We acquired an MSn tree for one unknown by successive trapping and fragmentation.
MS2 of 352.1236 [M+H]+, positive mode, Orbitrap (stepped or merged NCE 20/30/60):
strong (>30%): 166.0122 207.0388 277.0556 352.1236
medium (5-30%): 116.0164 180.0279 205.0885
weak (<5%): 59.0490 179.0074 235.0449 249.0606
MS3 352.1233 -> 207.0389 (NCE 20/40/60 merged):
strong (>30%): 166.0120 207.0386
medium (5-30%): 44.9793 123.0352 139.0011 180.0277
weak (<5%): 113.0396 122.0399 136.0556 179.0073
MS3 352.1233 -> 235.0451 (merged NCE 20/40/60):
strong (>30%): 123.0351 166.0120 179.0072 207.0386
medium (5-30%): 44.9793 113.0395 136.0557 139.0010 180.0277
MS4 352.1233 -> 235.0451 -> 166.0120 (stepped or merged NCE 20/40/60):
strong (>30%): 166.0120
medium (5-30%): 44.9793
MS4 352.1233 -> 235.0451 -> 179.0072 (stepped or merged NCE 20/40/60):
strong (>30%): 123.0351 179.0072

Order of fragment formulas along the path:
C15H19FN5O2S+ -(C5H11NO2)-> C10H8FN4S+ -(C2H4N2)-> C8H4FN2S+
Write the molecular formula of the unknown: C15H18FN5O2S. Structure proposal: c1(N2CCn3c(SCC(=O)NCCOC)nnc32)ccc(F)cc1.
